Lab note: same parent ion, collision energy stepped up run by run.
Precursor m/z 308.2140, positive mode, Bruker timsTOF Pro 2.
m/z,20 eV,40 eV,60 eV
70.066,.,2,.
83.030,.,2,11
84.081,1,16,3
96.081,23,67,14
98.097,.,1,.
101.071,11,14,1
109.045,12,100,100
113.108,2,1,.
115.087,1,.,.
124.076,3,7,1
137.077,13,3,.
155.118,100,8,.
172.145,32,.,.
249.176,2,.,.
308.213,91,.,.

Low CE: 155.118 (C8H15N2O+) most intense. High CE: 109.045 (C7H6F+) most intense.
1. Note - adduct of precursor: [M+H]+
2. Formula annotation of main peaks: 172.145 C8H18N3O+, 155.118 C8H15N2O+, 137.077 C9H10F+, 109.045 C7H6F+, 101.071 C4H9N2O+, 96.081 C6H10N+, 84.081 C5H10N+
3. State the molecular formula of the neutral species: C17H26FN3O
4. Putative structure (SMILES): N(C1CCN(CC(=O)NC)CC1)C(CC)c1cccc(F)c1
5. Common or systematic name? 2-(4-{[1-(3-fluorophenyl)propyl]amino}piperidin-1-yl)-N-methylacetamide
